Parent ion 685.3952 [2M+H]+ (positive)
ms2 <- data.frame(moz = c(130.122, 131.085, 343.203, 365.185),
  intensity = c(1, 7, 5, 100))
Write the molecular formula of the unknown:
C20H26N2O3
Annotate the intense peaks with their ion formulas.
343.203 C20H27N2O3+, 131.085 C10H11+
What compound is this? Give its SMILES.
COC(=O)C1CC12CCN(C(=O)NCc1ccc(C3CC3)cc1)CC2
Instrument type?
Bruker timsTOF Pro 2
Collision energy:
20/40/60 eV combined
CCS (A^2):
264.8
